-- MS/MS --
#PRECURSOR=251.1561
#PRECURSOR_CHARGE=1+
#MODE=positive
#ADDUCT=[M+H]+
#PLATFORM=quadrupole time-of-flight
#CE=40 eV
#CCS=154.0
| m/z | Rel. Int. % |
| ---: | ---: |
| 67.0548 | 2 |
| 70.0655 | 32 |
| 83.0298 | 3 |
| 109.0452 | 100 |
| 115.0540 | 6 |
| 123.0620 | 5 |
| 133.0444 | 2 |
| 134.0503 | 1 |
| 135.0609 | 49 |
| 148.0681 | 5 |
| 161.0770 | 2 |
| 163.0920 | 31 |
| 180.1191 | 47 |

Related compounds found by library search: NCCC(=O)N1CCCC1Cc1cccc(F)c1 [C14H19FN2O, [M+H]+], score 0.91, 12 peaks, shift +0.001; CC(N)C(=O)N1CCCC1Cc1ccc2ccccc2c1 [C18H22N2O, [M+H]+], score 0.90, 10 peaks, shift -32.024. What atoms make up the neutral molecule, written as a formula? C14H19FN2O. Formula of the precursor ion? C14H20FN2O+. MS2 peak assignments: 180.1191 C11H15FN+, 163.0920 C11H12F+, 135.0609 C9H8F+, 109.0452 C7H6F+, 70.0655 C4H8N+. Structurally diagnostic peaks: 109.0452 = fluorobenzyl, 70.0655 = pyrrolinium (proline/pyrrolidine immonium). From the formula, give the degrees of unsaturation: 6. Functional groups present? amide, primary amine, benzene ring, pyrrolidine, aryl fluoride. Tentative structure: CC(N)C(=O)N1CCCC1Cc1cccc(F)c1.
